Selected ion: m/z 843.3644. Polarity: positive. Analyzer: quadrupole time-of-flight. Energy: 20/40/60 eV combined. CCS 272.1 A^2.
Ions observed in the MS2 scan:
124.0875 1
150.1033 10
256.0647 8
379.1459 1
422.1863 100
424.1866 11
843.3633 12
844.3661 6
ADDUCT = [2M+H]+
NEUTRAL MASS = 421.1784
FORMULA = C19H27N5O4S
SMILES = COc1ccc(C(=O)NC(C)c2nnc3n2CCCC3)cc1S(=O)(=O)NC(C)C
